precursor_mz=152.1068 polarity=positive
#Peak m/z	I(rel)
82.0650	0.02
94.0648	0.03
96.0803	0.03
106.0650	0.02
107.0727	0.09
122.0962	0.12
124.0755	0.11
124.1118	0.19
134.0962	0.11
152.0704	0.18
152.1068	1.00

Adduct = [M+H-H2O]+
Formula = C9H15NO2
Fragments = 134.0962 C9H12N+, 124.1118 C8H14N+, 124.0755 C7H10NO+, 122.0962 C8H12N+, 107.0727 C7H9N+
Smiles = O=C(O)C1CC2CCCCN2C1
Instrument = Orbitrap ID-X
Collision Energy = NCE 30%
